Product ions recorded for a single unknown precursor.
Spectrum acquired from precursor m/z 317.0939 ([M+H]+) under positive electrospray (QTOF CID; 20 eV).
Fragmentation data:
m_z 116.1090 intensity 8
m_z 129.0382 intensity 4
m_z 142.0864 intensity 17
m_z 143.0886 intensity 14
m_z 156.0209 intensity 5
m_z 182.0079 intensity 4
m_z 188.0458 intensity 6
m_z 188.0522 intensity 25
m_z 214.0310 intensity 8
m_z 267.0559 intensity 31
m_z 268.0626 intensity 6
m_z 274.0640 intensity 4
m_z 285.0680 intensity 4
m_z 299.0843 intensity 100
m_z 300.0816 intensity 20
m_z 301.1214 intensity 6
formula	C13H14F2N2O5
smiles	COC(=O)c1cc(NC(=O)C(=O)NCC(C)O)c(F)cc1F
